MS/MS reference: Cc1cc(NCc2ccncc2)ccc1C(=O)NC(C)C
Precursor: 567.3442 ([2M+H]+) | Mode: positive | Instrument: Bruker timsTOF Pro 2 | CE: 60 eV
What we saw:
Mz <- c(93.057, 107.076, 177.105, 199.125, 225.103)
relInt <- c(5, 5, 2, 13, 100)
ion <- c("C6H7N+", "C7H9N+", "C10H13N2O+", "C13H15N2+", NA)
